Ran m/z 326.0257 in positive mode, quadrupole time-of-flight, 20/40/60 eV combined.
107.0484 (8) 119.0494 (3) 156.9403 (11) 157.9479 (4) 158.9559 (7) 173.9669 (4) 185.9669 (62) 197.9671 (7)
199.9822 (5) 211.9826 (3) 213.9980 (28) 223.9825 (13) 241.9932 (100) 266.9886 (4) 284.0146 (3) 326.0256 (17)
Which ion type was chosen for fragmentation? [M+H]+. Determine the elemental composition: C11H12BrN5O2. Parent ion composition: C11H13BrN5O2+. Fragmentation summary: 241.9932 C8H9BrN3O+, 223.9825 C8H7BrN3+, 213.9980 C7H9BrN3+, 185.9669 C5H5BrN3+, 156.9403 C4H2BrN2+. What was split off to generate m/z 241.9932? C3H4N2O. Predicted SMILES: Cc1nc(C2CN(c3ncc(Br)cn3)CCO2)no1.
